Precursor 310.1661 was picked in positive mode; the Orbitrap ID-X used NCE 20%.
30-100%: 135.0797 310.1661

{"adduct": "[M+H]+", "formula": "C17H19N5O", "smiles": "COc1ccccc1CCNc1cc(-n2cc(C)cn2)ncn1"}
